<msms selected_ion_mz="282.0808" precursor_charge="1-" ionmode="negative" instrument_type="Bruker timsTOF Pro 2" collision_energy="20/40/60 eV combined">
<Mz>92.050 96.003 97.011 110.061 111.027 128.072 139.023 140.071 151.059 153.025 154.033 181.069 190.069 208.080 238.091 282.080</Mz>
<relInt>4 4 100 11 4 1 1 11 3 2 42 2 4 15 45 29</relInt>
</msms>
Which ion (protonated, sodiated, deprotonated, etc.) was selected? [M-H]-. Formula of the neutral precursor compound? C13H17NO4S. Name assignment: 2-[1-(5-methylthiophen-2-yl)-N-(oxan-4-yl)formamido]acetic acid. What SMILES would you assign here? Cc1ccc(C(=O)N(CC(=O)O)C2CCOCC2)s1.
